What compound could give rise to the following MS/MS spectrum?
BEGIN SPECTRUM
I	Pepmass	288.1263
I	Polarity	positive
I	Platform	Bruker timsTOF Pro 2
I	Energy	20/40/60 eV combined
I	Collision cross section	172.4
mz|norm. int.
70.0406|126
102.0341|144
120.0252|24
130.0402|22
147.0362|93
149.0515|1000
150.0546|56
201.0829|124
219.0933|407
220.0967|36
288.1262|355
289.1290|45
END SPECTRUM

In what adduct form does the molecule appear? [M+H]+
MolecularFormula: C14H14FN5O
Best-matching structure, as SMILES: N#Cc1ccc(N2CCC(O)(Cn3ccnn3)C2)c(F)c1
